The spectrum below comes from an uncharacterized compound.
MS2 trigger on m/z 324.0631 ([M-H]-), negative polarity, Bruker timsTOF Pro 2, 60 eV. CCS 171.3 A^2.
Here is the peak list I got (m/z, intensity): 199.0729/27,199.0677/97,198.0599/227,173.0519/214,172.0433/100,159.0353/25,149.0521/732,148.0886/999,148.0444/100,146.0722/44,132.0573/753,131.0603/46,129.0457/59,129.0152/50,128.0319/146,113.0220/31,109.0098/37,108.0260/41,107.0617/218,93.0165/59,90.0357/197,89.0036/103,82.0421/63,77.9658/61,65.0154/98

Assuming [M-H]-, what neutral mass results? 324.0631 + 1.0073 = 325.0704 Da.
75 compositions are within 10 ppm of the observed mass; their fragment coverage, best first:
C14H13F2N3O2S +2.2 ppm, 100%
C12H18F2NO3PS -2.9 ppm, 100%
C12H15F3NO4P +4.0 ppm, 100%
C13H12FN3O6 -2.0 ppm, 99%
C13H15ClF3NO3 +3.4 ppm, 99%
Candidates C14H13F2N3O2S and C12H15F3NO4P explain the spectrum equally; C14H13F2N3O2S is correct (+2.2 ppm, RDBE 9).
Formulas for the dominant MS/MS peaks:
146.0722 C8H8N3-, loss of C6H4F2O2S
132.0573 C7H6N3-, loss of C7H6F2O2S
131.0603 C8H7N2-, loss of C6H5F2NO2S
129.0457 C8H5N2-, loss of C6H7F2NO2S
113.0220 C6H3F2-, loss of C8H9N3O2S
107.0617 C6H7N2-, loss of C8H5F2NO2S
77.9658 NO2S-, loss of C14H12F2N2
Pieces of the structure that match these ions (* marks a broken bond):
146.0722 *Nc1cc(C2CC2)nc(C)n1
132.0573 *Nc1cc(C2CC2)nc(*)n1
131.0603 *c1cc(C2CC2)nc(C)n1
113.0220 *c1cc(F)ccc1F
The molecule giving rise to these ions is c1(F)ccc(F)cc1S(=O)(=O)Nc1cc(C2CC2)nc(C)n1 (C14H13F2N3O2S).
